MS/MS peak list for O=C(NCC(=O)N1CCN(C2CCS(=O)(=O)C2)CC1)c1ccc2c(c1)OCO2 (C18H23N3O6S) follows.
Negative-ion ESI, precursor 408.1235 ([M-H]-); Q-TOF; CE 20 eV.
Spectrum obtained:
117.002 <24>(C4H5O2S-) 290.116 <100>(C14H16N3O4-) 408.124 <93>(C18H22N3O6S-)
Ion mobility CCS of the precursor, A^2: 192.7
